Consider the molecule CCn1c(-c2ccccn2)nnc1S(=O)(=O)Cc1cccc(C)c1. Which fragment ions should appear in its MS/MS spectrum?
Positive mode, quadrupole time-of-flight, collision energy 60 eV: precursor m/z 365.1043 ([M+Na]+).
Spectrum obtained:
77.039 307
78.034 114
79.055 129
103.055 93
105.071 999
Collision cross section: 182.0
